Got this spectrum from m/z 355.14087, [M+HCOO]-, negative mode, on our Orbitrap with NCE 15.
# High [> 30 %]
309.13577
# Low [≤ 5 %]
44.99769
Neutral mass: 310.1430
Formula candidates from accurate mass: C17H18N4O2 (-1.0 ppm), C10H15FN10O (+4.0 ppm), C12H21F3N4S (-4.0 ppm), C14H19FN4O3 (-4.7 ppm); 18 CHNOPSFCl formulas within 5 ppm
Predicted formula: C17H18N4O2
Major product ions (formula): 309.13577 C17H17N4O2-
Q: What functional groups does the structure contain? amide; benzene ring; indole; pyrazole
Structural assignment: O=C(Nc1cnn(CC2CCCO2)c1)c1ccc2[nH]ccc2c1
